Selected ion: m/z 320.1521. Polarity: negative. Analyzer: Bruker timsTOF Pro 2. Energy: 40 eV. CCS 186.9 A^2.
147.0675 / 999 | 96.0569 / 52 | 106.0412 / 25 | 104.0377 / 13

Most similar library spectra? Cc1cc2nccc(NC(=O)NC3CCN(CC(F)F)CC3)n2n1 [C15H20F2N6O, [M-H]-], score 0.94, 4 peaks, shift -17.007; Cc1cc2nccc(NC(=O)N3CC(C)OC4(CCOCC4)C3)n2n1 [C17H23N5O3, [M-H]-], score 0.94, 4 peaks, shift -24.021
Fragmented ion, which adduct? [M-H]-
Mass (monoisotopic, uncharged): 321.1590
Which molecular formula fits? C18H19N5O
Looking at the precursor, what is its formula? C18H18N5O-
Exercise: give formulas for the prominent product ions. 147.0675 C7H7N4-
Degree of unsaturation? 12
Translate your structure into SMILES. Cc1cc2nccc(NC(=O)NCc3ccc4c(c3)CCC4)n2n1
